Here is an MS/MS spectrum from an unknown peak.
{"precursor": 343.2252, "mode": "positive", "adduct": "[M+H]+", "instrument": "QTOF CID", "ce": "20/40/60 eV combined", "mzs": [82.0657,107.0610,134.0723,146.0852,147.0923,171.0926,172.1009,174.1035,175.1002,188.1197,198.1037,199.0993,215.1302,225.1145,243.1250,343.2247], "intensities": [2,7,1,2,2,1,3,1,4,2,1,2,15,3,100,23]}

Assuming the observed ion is [M+H]+, M is 343.2252 - 1.0073 = 342.2179 Da.
Within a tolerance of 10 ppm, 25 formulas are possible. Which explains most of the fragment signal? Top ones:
C18H26N6O +3.3 ppm, 100%
C18H34N2S2 +4.6 ppm, 75%
C10H30N8O3S +5.2 ppm, 85%
C17H30N2O5 +7.2 ppm, 89%
C15H32F2N2O2S +7.8 ppm, 83%
Fragment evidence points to C18H26N6O; deviation +3.3 ppm, 9 rings plus double bonds.
Working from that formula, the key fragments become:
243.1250 C13H15N4O+, loss of C5H12N2
215.1302 C12H15N4+, loss of C6H12N2O
175.1002 C9H11N4+, loss of C9H16N2O
107.0610 C6H7N2+, loss of C12H20N4O
Fragment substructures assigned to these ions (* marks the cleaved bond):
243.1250 *C(=O)c1cn(-c2nc(C)cc(C)n2)nc1C(C)C
215.1302 *c1cn(-c2nc(C)cc(C)n2)nc1C(C)C
175.1002 *c1cn(-c2nc(C)cc(C)n2)nc1*
107.0610 *c1nc(C)cc(C)n1
So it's Cc1cc(C)nc(-n2cc(C(=O)N3CCCNCC3)c(C(C)C)n2)n1, which fits C18H26N6O.
